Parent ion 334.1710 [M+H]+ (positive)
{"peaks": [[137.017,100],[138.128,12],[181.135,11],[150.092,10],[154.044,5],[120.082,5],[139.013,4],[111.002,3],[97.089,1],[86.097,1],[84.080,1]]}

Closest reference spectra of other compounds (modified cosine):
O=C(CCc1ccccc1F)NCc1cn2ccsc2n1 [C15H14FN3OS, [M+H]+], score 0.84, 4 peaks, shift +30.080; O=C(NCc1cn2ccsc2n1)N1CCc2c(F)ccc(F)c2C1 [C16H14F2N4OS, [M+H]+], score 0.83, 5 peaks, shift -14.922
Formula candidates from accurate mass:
C16H23N5OS (+4.2 ppm), C15H25ClFN3O2 (+5.4 ppm), C13H19N9O2 (-7.3 ppm), C10H26Cl2FN7 (+7.9 ppm), C16H26F2NO2P (-9.6 ppm); 32 CHNOPSFCl formulas within 10 ppm
Formula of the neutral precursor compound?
C16H23N5OS
Tentative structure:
CN1C2CCCC1CC(NC(=O)NCc1cn3ccsc3n1)C2
MS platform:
Bruker timsTOF Pro 2
Energy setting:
40 eV
CCS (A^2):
187.7
